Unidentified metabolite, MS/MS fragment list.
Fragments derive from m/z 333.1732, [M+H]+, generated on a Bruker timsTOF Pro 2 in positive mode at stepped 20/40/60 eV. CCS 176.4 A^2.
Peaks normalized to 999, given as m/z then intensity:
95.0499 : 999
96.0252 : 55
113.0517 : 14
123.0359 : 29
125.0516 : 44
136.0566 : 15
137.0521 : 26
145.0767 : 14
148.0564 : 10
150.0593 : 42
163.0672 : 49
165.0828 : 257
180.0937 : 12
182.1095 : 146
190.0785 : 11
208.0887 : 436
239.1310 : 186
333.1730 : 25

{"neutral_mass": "332.1649", "precursor_ion": "C17H22FN4O2+", "fragments": "239.1310 C11H16FN4O+; 208.0887 C10H11FN3O+; 182.1095 C9H13FN3+; 165.0828 C9H10FN2+; 163.0672 C9H8FN2+; 150.0593 C8H7FN2+; 125.0516 C6H6FN2+; 96.0252 C5H3FN+", "formula": "C17H21FN4O2", "rdbe": "9", "groups": "aniline nitrogen; urea; pyridine; pyrrolidine; furan; aryl fluoride", "name": "1-[1-(3-fluoropyridin-2-yl)pyrrolidin-3-yl]-3-methyl-3-[(5-methylfuran-2-yl)methyl]urea", "smiles": "Cc1ccc(CN(C)C(=O)NC2CCN(c3ncccc3F)C2)o1"}
